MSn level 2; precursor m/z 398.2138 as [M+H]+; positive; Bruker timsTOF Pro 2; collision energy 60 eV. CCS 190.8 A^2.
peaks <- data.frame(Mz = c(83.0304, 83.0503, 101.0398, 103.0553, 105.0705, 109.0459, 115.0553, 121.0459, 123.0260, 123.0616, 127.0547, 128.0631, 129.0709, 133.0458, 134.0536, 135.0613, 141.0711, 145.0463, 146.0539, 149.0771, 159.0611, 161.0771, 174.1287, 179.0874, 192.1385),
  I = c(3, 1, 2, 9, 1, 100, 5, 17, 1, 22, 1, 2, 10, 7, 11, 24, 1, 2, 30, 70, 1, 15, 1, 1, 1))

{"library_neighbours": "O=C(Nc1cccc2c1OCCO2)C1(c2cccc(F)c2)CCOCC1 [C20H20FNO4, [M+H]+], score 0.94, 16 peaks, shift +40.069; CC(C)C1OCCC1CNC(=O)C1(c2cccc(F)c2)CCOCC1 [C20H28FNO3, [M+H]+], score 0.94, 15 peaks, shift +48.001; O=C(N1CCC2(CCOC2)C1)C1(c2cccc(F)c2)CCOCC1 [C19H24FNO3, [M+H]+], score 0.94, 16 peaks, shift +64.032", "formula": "C24H28FNO3", "fragments": "161.0771 C11H10F+; 149.0771 C10H10F+; 146.0539 C10H7F+; 135.0613 C9H8F+; 134.0536 C9H7F+; 123.0616 C8H8F+; 121.0459 C8H6F+; 109.0459 C7H6F+", "groups": "amide; alcohol; benzene ring; piperidine; aryl fluoride", "smiles": "O=C(N1CCC(c2ccccc2)C(CO)C1)C1(c2cccc(F)c2)CCOCC1"}
